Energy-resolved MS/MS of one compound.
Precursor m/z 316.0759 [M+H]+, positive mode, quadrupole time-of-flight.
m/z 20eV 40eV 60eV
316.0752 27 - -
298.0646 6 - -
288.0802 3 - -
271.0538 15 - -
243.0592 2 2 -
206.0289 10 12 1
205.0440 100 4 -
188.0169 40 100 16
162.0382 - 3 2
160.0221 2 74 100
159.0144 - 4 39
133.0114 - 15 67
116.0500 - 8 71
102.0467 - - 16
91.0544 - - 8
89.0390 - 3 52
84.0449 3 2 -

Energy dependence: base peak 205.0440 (C10H9N2OS+) at low CE -> 160.0221 (C9H6NS+) at high CE.
- Predicted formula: C15H13N3O3S
- Top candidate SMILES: O=C1CCC(NC(=O)c2nc(-c3ccccc3)cs2)C(=O)N1
